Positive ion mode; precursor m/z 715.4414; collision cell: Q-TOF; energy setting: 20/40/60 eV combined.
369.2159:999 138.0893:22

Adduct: [2M+Na]+
Formula: C20H30N2O3
Fragments: 369.2159 C20H30N2NaO3+
Smiles: CN(CC1CC(O)C1)C(=O)NCc1ccc(OC2CCCCC2)cc1
